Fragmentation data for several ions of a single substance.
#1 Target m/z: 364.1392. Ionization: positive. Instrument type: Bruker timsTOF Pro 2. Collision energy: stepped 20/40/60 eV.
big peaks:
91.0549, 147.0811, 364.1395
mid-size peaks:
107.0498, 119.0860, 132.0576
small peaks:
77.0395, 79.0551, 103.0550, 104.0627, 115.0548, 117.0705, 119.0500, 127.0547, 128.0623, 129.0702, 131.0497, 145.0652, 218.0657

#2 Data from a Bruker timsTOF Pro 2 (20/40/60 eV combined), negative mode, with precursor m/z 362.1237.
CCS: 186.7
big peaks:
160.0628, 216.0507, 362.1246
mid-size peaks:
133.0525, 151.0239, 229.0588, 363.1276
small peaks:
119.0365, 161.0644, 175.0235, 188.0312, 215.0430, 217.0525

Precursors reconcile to 363.1319 from 364.1392 as [M+H]+, 363.1310 from 362.1237 as [M-H]-.
{"formula": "C17H16F3N5O", "fragments": "from the [M+H]+ precursor, 147.0811 C10H11O+, 131.0497 C9H7O+, 129.0702 C10H9+, 119.0860 C9H11+, 107.0498 C7H7O+", "smiles": "Cc1cc(NCC2CCOc3ccccc32)n2nc(C(F)(F)F)nc2n1"}
